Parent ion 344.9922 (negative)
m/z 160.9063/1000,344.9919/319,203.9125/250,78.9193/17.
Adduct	[M-H]-
Formula	C12H15BrN2O3S
Fragments	203.9125 C5H3BrNOS-, 160.9063 C4H2BrS-
Name	4-bromo-N-[3-(morpholin-4-yl)-3-oxopropyl]thiophene-2-carboxamide
Smiles	C(CC(=O)N1CCOCC1)NC(=O)c1cc(Br)cs1
Instrument	Bruker timsTOF Pro 2
Collision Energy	20 eV
Ccs	171.3
